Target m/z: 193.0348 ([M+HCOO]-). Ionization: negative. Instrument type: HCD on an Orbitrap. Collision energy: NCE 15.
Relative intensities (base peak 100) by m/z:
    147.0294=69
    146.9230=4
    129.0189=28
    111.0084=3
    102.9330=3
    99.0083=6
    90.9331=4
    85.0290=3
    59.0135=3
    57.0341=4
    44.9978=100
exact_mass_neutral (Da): 148.0372. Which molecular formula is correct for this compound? C5H8O5. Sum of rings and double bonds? 2. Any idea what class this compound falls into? Organooxygen compounds / Carbohydrates and carbohydrate conjugates. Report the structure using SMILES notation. O=C1OC(CO)C(O)C1O. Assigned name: D-Ribono-1,4-lactone.
